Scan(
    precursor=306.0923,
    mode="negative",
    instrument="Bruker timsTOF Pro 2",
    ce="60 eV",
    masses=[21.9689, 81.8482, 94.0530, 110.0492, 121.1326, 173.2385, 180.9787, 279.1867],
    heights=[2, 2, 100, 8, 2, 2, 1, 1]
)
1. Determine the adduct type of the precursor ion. [M-H]-
2. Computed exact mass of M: 307.0991
3. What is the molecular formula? C14H17N3O3S
4. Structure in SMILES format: S(=O)(=O)(c1c(C)n[nH]c1C)N1CCc2cc(OC)ccc21
5. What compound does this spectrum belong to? 1-[(3,5-dimethyl-1H-pyrazol-4-yl)sulfonyl]-5-methoxy-2,3-dihydro-1H-indole
